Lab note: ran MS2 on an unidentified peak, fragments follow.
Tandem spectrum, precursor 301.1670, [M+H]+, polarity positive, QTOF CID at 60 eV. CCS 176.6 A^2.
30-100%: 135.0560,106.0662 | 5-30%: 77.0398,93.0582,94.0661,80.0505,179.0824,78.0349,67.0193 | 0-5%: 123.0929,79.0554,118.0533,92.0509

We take [M+H]+, so the intact neutral weighs 301.1670 - 1.0073 = 300.1597 Da.
Accurate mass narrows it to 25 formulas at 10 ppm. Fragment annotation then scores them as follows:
C13H21FN4O3 -0.2 ppm, 100%
C14H25N2O3P -1.9 ppm, 100%
C16H20N4O2 +3.7 ppm, 100%
C13H24N4O2S -7.6 ppm, 100%
C9H17FN10O +8.8 ppm, 100%
Fragments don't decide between C16H20N4O2 and C13H21FN4O3 here. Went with C16H20N4O2 (+3.7 ppm, RDBE 9).
Peak-by-peak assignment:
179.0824 C9H11N2O2+, loss of C7H10N2
135.0560 C7H7N2O+, loss of C9H14N2O
106.0662 C7H8N+, loss of C9H13N3O2
94.0661 C6H8N+, loss of C10H13N3O2
93.0582 C6H7N+, loss of C10H14N3O2
80.0505 C5H6N+, loss of C11H15N3O2
77.0398 C6H5+, loss of C10H16N4O2
Assigned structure CC1Cc2c(C(=O)NCCc3cccnc3)n[nH]c2C(C)O1; molecular formula C16H20N4O2.
